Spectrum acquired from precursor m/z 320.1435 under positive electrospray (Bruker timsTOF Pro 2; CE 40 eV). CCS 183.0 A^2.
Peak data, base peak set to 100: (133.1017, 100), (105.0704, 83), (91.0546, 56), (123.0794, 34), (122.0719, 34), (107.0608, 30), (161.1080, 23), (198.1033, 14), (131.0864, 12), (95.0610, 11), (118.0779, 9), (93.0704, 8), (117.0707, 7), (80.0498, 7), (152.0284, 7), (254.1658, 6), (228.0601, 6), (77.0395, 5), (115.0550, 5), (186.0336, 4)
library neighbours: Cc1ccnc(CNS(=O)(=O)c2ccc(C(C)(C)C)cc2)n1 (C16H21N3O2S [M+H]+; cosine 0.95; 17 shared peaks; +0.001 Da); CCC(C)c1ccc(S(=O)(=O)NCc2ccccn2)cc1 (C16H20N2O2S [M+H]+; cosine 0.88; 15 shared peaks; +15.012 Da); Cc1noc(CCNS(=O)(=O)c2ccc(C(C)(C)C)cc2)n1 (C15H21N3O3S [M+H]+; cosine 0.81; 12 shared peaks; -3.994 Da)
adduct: [M+H]+
candidate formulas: C16H21N3O2S (+2.4 ppm), C10H24Cl2FN5O (+6.4 ppm), C18H22ClNO2 (+7.3 ppm), C13H17N7O3 (-9.6 ppm); 43 CHNOPSFCl formulas within 10 ppm
formula: C16H21N3O2S
smiles: Cc1cnc(CNS(=O)(=O)c2ccc(C(C)(C)C)cc2)nc1
